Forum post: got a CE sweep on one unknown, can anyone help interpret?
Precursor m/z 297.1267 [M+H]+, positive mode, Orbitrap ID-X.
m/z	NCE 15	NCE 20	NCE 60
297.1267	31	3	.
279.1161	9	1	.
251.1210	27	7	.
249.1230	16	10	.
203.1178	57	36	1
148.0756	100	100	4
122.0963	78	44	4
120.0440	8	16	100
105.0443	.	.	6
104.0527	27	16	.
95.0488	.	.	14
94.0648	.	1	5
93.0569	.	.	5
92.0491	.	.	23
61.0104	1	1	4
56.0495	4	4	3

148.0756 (C9H10NO+) dominates at low energy and 120.0440 (C7H6NO+) at high energy.
Identify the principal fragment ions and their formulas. 251.1210 C13H19N2OS+; 249.1230 C13H17N2O3+; 203.1178 C12H15N2O+; 148.0756 C9H10NO+; 122.0963 C8H12N+; 120.0440 C7H6NO+; 104.0527 C4H10NS+; 92.0491 C6H6N+. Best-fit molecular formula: C14H20N2O3S. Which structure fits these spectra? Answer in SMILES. CCN(C(=O)NC(CCSC)C(=O)O)c1ccccc1.
